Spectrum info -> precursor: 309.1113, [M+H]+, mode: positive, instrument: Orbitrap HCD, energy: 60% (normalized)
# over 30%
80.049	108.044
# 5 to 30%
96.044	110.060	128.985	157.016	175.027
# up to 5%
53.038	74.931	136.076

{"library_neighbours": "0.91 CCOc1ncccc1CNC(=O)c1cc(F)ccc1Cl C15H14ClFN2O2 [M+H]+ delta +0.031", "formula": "C14H17ClN4O2", "groups": "amide; pyridine; pyrazole; aryl chloride", "smiles": "CCOc1ncccc1CNC(=O)c1nn(CC)cc1Cl", "name": "4-CHLORO-N-[(2-ETHOXYPYRIDIN-3-YL)METHYL]-1-ETHYL-1H-PYRAZOLE-3-CARBOXAMIDE"}
